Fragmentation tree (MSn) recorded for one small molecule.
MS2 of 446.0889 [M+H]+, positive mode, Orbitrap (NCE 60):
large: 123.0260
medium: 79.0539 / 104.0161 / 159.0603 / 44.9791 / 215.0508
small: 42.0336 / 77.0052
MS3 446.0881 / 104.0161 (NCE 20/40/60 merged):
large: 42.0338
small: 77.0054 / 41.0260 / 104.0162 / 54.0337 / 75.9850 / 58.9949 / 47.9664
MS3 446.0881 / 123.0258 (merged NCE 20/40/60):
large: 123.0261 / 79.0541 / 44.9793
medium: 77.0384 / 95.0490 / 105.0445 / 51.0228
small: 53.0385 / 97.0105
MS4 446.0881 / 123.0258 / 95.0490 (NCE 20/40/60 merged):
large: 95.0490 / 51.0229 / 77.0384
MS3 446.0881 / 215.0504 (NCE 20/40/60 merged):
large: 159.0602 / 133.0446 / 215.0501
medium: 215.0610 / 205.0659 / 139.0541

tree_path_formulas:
C22H21FNO4S2+, minus C19H15FO3S gives C3H6NOS+
C22H21FNO4S2+, minus C15H14FNO4S gives C7H7S+
C22H21FNO4S2+, minus C9H13NO2S2 gives C13H8FO2+
- What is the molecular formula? C22H20FNO4S2
- Give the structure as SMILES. O=C(c1cccc(Oc2ccc(F)cc2)c1)N1CCC(c2cccs2)S(=O)(=O)CC1
